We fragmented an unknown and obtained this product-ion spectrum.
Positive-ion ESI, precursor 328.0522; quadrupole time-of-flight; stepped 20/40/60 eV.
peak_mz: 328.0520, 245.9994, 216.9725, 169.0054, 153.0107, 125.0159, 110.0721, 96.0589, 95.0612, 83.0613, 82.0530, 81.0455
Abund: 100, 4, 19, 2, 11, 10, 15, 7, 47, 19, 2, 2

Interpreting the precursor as [M+H]+ gives M = 328.0522 - 1.0073, i.e. 327.0449 Da.
Formula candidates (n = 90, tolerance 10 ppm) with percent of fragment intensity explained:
C8H11F2N5O5S +0.1 ppm, 100%
C6H13F4N5O2S2 +0.7 ppm, 100%
C14H9F4N3S -1.2 ppm, 100%
C13H14ClN3O3S +1.5 ppm, 100%
C11H13N5O3S2 -3.2 ppm, 100%
The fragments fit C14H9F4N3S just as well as C13H14ClN3O3S, but the true formula is C13H14ClN3O3S (+1.5 ppm, RDBE 8).
Here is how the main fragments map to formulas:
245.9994 C9H9ClNO3S+, loss of C4H6N2
216.9725 C8H6ClO3S+, loss of C5H9N3
153.0107 C8H6ClO+, loss of C5H9N3O2S
125.0159 C7H6Cl+, loss of C6H9N3O3S; chlorobenzyl
110.0721 C5H8N3+, loss of C8H7ClO3S
95.0612 C5H7N2+, loss of C8H8ClNO3S
83.0613 C4H7N2+, loss of C9H8ClNO3S
Putative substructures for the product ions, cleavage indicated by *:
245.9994 *CNS(=O)(=O)c1cc(Cl)cc2c1OCC2
216.9725 *S(=O)(=O)c1cc(Cl)cc2c1OCC2
153.0107 *c1cc(Cl)cc2c1OCC2
110.0721 *NCc1ccnn1C
Structure: Cn1nccc1CNS(=O)(=O)c1cc(Cl)cc2c1OCC2 (C13H14ClN3O3S).
